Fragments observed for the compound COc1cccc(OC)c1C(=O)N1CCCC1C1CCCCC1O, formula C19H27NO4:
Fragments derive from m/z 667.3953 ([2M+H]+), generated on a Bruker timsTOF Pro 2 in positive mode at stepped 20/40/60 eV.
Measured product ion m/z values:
> (334.2014,100) (C19H28NO4+)
> (165.0550,86) (C9H9O3+)
> (316.1896,15) (C19H26NO3+)
> (70.0657,3) (C4H8N+)
> (152.1449,3) (C10H18N+)
